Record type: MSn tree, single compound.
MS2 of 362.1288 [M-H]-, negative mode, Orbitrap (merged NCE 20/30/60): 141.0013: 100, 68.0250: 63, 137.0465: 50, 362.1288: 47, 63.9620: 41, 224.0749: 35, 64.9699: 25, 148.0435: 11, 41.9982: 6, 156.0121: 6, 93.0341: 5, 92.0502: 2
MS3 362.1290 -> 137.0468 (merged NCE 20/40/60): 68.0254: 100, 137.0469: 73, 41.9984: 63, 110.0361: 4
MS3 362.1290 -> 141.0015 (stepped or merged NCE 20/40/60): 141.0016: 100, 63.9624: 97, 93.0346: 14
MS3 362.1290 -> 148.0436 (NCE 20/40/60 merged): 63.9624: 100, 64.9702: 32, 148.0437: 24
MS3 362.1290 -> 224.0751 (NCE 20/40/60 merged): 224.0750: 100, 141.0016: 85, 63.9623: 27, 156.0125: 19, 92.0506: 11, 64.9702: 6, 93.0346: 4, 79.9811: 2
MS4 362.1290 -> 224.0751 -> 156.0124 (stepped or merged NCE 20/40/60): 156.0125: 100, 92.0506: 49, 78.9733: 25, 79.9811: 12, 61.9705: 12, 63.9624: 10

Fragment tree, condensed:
C16H20N5O3S- -(C11H15NO2S)-> C5H5N4O-
C16H20N5O3S- -(C10H15N5O)-> C6H5O2S-
C16H20N5O3S- -(C11H10N4O)-> C5H10NO2S-
C16H20N5O3S- -(C5H6N4O)-> C11H14NO2S- -(C5H8)-> C6H6NO2S-
- Candidate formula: C16H21N5O3S
- Connectivity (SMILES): C1CCCN(S(=O)(=O)c2ccccc2C(=O)NCCn2cncn2)C1
